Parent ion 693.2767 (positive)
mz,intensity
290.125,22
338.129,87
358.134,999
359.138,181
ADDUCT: [2M+Na]+
NEUTRAL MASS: 335.1445
FORMULA: C17H19F2N3O2
RDBE: 9
INSTRUMENT: Bruker timsTOF Pro 2
COLLISION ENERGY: 20/40/60 eV combined
CCS: 257.8
